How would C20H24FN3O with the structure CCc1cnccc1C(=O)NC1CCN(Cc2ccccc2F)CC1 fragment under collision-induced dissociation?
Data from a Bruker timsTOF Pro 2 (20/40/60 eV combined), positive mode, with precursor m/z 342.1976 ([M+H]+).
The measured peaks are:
83.029 8
106.065 4 C7H8N+
109.045 100 C7H6F+
134.060 7 C8H8NO+
192.119 16 C12H15FN+
342.198 74 C20H25FN3O+
Ion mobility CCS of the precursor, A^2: 181.1
